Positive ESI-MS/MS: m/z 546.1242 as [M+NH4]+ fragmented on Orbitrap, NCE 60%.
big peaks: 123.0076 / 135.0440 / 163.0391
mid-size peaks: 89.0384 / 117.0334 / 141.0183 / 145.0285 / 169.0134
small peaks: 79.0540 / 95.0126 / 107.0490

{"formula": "C25H20O13", "fragments": "163.0391 C9H7O3+, 145.0285 C9H5O2+, 141.0183 C6H5O4+, 135.0440 C8H7O2+, 123.0076 C6H3O3+", "np_class": "Shikimates and Phenylpropanoids; Phenylpropanoids (C6-C3)", "smiles": "Oc1cc(C=CC(=O)OC2C=C(C(=O)O)OC(C(=O)O)C2OC(=O)C=Cc2ccc(O)c(O)c2)ccc1O", "name": "(2S,3R,4R)-3,4-bis[[(E)-3-(3,4-dihydroxyphenyl)prop-2-enoyl]oxy]-3,4-dihydro-2H-pyran-2,6-dicarboxylic acid"}
